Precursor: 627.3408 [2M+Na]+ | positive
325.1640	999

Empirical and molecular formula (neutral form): C16H22N4O2
Proposed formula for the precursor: C32H44N8NaO4+
Assign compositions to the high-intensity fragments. 325.1640 C16H22N4NaO2+
MS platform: Bruker timsTOF Pro 2
Which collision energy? stepped 20/40/60 eV
CCS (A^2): 241.0
